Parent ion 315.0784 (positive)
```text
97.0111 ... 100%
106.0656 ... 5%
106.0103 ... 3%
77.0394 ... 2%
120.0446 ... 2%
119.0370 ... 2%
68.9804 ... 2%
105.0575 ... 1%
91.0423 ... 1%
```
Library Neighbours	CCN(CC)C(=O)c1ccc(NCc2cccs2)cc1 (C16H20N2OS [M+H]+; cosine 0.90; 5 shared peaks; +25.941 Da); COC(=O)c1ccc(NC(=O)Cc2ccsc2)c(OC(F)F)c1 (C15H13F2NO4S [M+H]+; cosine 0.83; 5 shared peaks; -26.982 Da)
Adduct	[M+H]+
Candidate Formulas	C9H11FN8O2S (+0.5 ppm), C17H15O4P (+1.0 ppm), C14H13F3N2OS (+3.4 ppm); 72 CHNOPSFCl formulas within 10 ppm
Formula	C14H13F3N2OS
Fragments	106.0656 C7H8N+, 97.0111 C5H5S+
Smiles	O=C(NCC(F)(F)F)c1ccc(NCc2cccs2)cc1
Instrument	Bruker timsTOF Pro 2
Collision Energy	60 eV
Ccs	173.1
